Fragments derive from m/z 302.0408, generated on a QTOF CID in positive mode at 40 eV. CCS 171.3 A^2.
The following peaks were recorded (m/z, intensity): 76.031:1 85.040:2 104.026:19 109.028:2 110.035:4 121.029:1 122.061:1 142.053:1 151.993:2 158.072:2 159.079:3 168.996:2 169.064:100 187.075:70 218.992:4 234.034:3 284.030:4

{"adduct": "[M+H]+", "formula": "C11H9F2N3O3S", "smiles": "O=C(Nc1cc[nH]n1)c1ccc(S(=O)(=O)C(F)F)cc1"}
